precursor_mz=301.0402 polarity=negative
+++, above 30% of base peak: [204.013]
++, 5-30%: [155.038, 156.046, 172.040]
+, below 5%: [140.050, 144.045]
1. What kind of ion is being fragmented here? [M-H]-
2. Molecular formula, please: C13H10N4O3S
3. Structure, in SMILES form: O=c1nc(CN2c3cccc4cccc(c34)S2(=O)=O)[nH][nH]1
4. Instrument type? Bruker timsTOF Pro 2
5. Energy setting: stepped 20/40/60 eV
6. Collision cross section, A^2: 168.8
